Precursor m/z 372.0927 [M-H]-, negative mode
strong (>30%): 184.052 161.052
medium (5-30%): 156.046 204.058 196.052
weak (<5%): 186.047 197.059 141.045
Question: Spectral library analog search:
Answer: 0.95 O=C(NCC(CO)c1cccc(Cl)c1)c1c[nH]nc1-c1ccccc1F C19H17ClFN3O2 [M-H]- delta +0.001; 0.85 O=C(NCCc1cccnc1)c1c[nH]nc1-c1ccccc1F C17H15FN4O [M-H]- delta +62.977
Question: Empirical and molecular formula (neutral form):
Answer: C19H17ClFN3O2
Question: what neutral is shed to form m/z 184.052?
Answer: C9H10ClFO
Question: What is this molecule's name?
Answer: N-[2-(4-chlorophenyl)-3-hydroxypropyl]-3-(2-fluorophenyl)-1H-pyrazole-4-carboxamide
Question: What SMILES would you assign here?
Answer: O=C(NCC(CO)c1ccc(Cl)cc1)c1c[nH]nc1-c1ccccc1F
Question: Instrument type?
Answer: Bruker timsTOF Pro 2
Question: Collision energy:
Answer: 40 eV
Question: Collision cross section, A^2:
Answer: 188.1
